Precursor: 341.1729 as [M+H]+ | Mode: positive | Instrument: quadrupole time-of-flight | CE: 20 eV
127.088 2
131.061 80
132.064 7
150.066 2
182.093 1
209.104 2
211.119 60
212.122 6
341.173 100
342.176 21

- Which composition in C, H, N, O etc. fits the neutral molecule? C17H20N6O2
- Best-matching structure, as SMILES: CC(=O)NC1(c2nc(C)no2)CCN(Cc2ccc3cn[nH]c3c2)C1
